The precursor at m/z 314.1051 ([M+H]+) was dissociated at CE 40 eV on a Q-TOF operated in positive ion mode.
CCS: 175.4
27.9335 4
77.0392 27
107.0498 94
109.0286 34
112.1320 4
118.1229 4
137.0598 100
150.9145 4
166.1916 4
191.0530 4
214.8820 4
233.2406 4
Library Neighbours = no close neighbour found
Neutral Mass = 313.0984
Candidate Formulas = C7H14ClF2N9O (+0.1 ppm), C14H19NO5S (-1.8 ppm), C10H12F5N5O (+5.2 ppm), C12H18F3NO3S (+6.0 ppm); 45 CHNOPSFCl formulas within 10 ppm
Formula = C14H19NO5S
Fragments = 137.0598 C8H9O2+; 109.0286 C6H5O2+; 107.0498 C7H7O+; 77.0392 C6H5+
Smiles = COc1ccc(OCC(=O)NCC2CCS(=O)(=O)C2)cc1
Name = N-[(1,1-dioxo-1lambda6-thiolan-3-yl)methyl]-2-(4-methoxyphenoxy)acetamide
